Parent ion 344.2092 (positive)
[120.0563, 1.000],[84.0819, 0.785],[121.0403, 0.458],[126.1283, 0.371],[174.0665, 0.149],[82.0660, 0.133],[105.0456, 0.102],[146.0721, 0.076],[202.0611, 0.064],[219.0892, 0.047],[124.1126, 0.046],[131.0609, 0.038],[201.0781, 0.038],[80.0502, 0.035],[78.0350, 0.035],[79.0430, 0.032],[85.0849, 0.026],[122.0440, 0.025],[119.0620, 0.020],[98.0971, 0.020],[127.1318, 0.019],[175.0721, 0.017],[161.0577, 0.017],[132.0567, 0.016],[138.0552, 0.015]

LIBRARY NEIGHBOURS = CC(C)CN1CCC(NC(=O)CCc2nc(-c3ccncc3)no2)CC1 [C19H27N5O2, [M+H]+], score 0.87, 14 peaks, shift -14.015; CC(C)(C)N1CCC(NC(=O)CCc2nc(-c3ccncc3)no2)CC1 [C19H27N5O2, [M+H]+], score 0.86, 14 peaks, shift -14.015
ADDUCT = [M+H]+
FORMULA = C18H25N5O2
DIAGNOSTIC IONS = 84.0819 = tetrahydropyridinium (piperidine type)
GROUPS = amide, tertiary amine, pyridine, piperidine
SMILES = CC(C)N1CCC(NC(=O)CCc2nc(-c3ccncc3)no2)CC1
INSTRUMENT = Bruker timsTOF Pro 2
COLLISION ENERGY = 60 eV
CCS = 181.0
